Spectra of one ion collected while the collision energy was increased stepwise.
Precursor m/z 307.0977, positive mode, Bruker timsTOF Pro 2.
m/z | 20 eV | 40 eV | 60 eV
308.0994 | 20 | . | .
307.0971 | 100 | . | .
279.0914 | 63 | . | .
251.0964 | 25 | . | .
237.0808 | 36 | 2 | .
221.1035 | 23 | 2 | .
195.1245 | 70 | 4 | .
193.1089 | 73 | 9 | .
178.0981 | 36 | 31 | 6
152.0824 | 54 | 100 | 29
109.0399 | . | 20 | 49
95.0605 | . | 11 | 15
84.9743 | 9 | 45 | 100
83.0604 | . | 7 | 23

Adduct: [M+H]+
Fragments: 221.1035 C10H13N4O2+, 195.1245 C9H15N4O+, 193.1089 C9H13N4O+, 178.0981 C9H12N3O+, 152.0824 C7H10N3O+, 109.0399 C5H5N2O+, 95.0605 C5H7N2+, 83.0604 C4H7N2+
Formula: C12H14N6O2S
Smiles: c1(OC)ccnc(N2CCN(C(=O)c3csnn3)CC2)n1
